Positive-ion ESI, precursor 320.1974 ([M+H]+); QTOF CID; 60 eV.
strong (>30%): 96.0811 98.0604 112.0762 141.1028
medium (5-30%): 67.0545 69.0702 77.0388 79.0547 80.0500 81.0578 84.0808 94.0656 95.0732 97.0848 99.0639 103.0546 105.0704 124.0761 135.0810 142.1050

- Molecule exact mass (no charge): 319.1896
- Proposed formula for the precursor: C17H26N3O3+
- Determine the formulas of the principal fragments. 141.1028 C7H13N2O+, 112.0762 C6H10NO+, 98.0604 C5H8NO+, 96.0811 C6H10N+, 95.0732 C6H9N+
- Ion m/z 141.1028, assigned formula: C7H13N2O+
- To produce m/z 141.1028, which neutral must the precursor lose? C10H13NO2
- Indicative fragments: 84.0808 = tetrahydropyridinium (piperidine type)
- Which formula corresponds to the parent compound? C17H25N3O3
- Total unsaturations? 7
- Structural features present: amide; methoxy; tertiary amine; benzene ring; piperidine
- Give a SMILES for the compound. COc1ccc(CCNC(=O)CN2CCC(C(N)=O)CC2)cc1
